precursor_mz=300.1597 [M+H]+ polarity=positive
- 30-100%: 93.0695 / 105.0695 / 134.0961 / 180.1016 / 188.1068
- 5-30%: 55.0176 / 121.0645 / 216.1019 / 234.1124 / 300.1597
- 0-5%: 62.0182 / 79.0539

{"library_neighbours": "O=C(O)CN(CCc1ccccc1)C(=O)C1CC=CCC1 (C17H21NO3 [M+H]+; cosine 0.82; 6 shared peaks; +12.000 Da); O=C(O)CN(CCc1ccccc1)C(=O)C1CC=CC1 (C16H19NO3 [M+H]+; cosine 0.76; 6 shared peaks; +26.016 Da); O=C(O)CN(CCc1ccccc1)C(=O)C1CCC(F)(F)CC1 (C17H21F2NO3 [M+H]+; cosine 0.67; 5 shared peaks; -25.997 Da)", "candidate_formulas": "C18H21NO3 (+0.9 ppm), C11H21N7OS (-1.4 ppm), C12H27Cl2N3O (-2.3 ppm), C15H22FNO4 (-2.9 ppm); 13 CHNOPSFCl formulas within 5 ppm", "formula": "C18H21NO3", "precursor_ion": "C18H22NO3+", "rdbe": "9", "smiles": "O=C(O)CN(CCc1ccccc1)C(=O)C1CC2C=CC1C2", "instrument": "Orbitrap ID-X", "collision_energy": "NCE 30"}
